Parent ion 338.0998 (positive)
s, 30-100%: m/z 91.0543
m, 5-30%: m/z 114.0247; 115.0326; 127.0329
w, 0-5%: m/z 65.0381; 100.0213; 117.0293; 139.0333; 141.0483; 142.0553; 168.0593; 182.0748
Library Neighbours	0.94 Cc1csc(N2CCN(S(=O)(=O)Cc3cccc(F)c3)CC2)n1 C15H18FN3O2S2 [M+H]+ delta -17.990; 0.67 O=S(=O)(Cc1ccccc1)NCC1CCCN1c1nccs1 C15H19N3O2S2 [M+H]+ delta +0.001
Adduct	[M+H]+
Candidate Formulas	C10H22F2NO5PS (+0.3 ppm), C13H20ClNO7 (-0.9 ppm), C7H12F5N7O3 (+1.0 ppm), C15H19N3O2S2 (+1.9 ppm), C11H19N3O7S (-5.5 ppm); 82 CHNOPSFCl formulas within 10 ppm
Formula	C15H19N3O2S2
Fragments	115.0326 C4H7N2S+; 114.0247 C4H6N2S+; 91.0543 C7H7+
Rdbe	8
Groups	sulfonamide, benzene ring, piperazine, thiazole
Smiles	C(c1ccccc1)S(=O)(=O)N1CCN(c2ncc(C)s2)CC1
Name	1-(5-methyl-1,3-thiazol-2-yl)-4-phenylmethanesulfonylpiperazine
Instrument	Bruker timsTOF Pro 2
Collision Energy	40 eV
Ccs	172.4
